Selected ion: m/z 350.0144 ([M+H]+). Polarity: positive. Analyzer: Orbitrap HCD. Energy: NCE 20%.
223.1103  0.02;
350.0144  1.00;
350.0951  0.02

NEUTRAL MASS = 349.0076
FORMULA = C14H12IN3
GROUPS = benzene ring, pyrazole, pyrimidine
SMILES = Cc1cc(C)n2nc(-c3ccc(I)cc3)cc2n1
